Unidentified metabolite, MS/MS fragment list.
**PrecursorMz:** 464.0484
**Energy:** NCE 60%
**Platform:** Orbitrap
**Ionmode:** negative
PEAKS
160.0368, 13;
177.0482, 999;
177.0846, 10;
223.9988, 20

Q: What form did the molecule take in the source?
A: [M+Cl]-
Q: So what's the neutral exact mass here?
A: 429.0793
Q: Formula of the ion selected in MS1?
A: C18H18ClF3N3O2S2-
Q: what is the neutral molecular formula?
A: C18H18F3N3O2S2
Q: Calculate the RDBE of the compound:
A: 10
Q: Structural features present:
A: sulfonamide, benzene ring, thiophene, pyrazole, trifluoromethyl
Q: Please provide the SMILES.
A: Cc1nn(CCNS(=O)(=O)c2cccc(C(F)(F)F)c2)c(C)c1-c1ccsc1
